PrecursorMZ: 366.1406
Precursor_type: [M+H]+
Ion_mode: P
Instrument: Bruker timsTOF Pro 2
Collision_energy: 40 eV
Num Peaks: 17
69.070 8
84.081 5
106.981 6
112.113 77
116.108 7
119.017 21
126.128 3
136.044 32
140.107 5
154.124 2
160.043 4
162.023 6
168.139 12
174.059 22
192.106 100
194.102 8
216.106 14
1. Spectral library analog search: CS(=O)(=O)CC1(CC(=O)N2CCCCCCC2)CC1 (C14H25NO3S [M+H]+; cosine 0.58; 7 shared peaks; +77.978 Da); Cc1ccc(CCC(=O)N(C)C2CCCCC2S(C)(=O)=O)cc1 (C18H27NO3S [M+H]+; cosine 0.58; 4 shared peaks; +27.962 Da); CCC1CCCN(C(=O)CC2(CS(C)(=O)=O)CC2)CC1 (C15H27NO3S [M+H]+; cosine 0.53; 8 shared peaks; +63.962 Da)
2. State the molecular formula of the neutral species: C15H27NO5S2
3. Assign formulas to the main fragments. 192.106 C8H18NO2S+, 136.044 C4H10NO2S+, 112.113 C7H14N+
4. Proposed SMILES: CCCCN(C(=O)CS(=O)(=O)C1CCCC1)C1CCS(=O)(=O)C1
5. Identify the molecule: N-butyl-2-(cyclopentanesulfonyl)-N-(1,1-dioxo-1lambda6-thiolan-3-yl)acetamide
